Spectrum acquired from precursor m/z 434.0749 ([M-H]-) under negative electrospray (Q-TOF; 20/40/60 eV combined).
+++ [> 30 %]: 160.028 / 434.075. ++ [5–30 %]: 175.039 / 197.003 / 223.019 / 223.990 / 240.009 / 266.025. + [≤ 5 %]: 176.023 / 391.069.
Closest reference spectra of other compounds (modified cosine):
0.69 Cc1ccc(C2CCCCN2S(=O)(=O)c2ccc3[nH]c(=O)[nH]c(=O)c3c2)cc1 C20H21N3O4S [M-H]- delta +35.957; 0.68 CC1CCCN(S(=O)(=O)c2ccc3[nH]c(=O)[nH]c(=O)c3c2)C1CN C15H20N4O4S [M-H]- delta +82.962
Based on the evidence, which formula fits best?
C18H15F2N5O4S
Key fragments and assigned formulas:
240.009 C8H6N3O4S-, 197.003 C7H5N2O3S-
Detected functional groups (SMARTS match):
sulfonamide; benzene ring; imidazole; pyrimidine
Annotated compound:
N-{1-[1-(difluoromethyl)-1H-1,3-benzodiazol-2-yl]ethyl}-2,4-dioxo-1,2,3,4-tetrahydroquinazoline-6-sulfonamide
Structure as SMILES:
CC(NS(=O)(=O)c1ccc2[nH]c(=O)[nH]c(=O)c2c1)c1nc2ccccc2n1C(F)F
